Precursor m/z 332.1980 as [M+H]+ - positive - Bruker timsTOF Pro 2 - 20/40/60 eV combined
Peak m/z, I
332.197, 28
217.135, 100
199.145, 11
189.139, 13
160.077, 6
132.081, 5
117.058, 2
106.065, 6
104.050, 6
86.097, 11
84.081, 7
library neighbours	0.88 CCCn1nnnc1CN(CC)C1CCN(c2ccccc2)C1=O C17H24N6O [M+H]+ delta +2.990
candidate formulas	C15H26FN3O4 (0.0 ppm), C9H27FN7O3P (+3.1 ppm), C18H25N3O3 (+3.4 ppm), C13H23F2N7O (-7.5 ppm); 24 CHNOPSFCl formulas within 10 ppm
formula	C18H25N3O3
smiles	CCN(CC(=O)N1CCOCC1)C1CCN(c2ccccc2)C1=O
name	3-{ethyl[2-(morpholin-4-yl)-2-oxoethyl]amino}-1-phenylpyrrolidin-2-one
